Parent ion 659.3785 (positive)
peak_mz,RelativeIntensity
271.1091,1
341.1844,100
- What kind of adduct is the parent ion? [2M+Na]+
- Which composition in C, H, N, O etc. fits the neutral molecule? C18H26N2O3
- Compound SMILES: CCC(C)(C)N1CCN(C(=O)Cc2cccc(C(=O)O)c2)CC1
- Instrument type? Bruker timsTOF Pro 2
- CE: 40 eV
- Collision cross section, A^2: 263.7
